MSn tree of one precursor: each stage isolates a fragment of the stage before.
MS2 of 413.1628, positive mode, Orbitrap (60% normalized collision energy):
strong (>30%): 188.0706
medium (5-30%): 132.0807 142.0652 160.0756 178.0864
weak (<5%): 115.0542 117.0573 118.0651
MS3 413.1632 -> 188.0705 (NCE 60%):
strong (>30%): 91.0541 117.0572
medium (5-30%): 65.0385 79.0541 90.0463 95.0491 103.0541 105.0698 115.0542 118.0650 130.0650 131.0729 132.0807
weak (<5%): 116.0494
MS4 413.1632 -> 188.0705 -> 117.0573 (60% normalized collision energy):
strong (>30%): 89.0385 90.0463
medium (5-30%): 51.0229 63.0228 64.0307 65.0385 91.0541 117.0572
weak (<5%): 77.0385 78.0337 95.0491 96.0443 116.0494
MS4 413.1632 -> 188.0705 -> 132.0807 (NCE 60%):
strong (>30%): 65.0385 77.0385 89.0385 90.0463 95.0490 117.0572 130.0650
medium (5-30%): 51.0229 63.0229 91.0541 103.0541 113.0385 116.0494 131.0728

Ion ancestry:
C23H26ClN2O3+ -(C12H16ClNO)-> C11H10NO2+ -(C3H3O2)-> C8H7N+
C23H26ClN2O3+ -(C12H16ClNO)-> C11H10NO2+ -(C2O2)-> C9H10N+
ADDUCT	[M+H]+
FORMULA	C23H25ClN2O3
SMILES	Clc1ccc(C2(CNC(=O)c3ccc4c(c3)CCC(=O)N4C)CCOCC2)cc1
